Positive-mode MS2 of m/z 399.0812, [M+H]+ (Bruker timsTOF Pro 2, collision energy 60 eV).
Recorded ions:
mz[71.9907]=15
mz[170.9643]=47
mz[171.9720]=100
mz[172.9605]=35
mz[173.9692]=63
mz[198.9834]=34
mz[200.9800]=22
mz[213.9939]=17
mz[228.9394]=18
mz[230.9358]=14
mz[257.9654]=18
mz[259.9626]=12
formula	C17H20Cl2N4OS
smiles	CNC(=O)CSc1nnc(-c2ccc(Cl)cc2Cl)n1C1CCCCC1
name	2-{[4-cyclohexyl-5-(2,4-dichlorophenyl)-4H-1,2,4-triazol-3-yl]sulfanyl}-N-methylacetamide
